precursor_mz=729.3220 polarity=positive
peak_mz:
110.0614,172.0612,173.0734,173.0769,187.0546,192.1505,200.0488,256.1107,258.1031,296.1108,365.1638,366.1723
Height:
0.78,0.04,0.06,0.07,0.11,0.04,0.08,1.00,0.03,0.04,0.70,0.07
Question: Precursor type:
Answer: [2M+H]+
Question: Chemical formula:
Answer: C17H24N4O3S
Question: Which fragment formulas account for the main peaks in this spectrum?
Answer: 256.1107 C11H18N3O2S+, 200.0488 C7H10N3O2S+, 110.0614 C6H8NO+
Question: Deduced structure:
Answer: Cc1ccc(OC2CCN(S(=O)(=O)c3cn(CC(C)C)cn3)C2)cn1
Question: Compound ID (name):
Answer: 2-methyl-5-[(1-{[1-(2-methylpropyl)-1H-imidazol-4-yl]sulfonyl}pyrrolidin-3-yl)oxy]pyridine
Question: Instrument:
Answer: Bruker timsTOF Pro 2
Question: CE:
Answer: 60 eV
Question: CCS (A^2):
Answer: 262.8
